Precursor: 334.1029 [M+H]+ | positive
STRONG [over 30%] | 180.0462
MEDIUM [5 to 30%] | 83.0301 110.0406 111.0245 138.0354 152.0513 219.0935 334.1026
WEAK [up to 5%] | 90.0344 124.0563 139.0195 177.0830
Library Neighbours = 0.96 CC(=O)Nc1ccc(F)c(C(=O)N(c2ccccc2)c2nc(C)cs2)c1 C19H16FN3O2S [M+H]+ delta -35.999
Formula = C16H16FN3O2S
Groups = amide, benzene ring, thiazole, aryl fluoride
Smiles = CC(=O)Nc1ccc(F)c(C(=O)N(c2nc(C)cs2)C2CC2)c1
Instrument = Bruker timsTOF Pro 2
Collision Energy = stepped 20/40/60 eV
